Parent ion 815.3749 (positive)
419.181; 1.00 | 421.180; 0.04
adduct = [2M+Na]+
neutral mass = 396.1910
formula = C20H24N6O3
fragments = 419.181 C20H24N6NaO3+
instrument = Bruker timsTOF Pro 2
collision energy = 20 eV
